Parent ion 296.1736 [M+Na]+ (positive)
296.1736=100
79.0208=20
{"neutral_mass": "273.1841", "candidate_formulas": "C16H23N3O (+1.0 ppm), C13H24FN3O2 (-3.2 ppm)", "formula": "C16H23N3O", "precursor_ion": "C16H23N3NaO+", "instrument": "Orbitrap ID-X", "collision_energy": "merged NCE 20/30/60"}
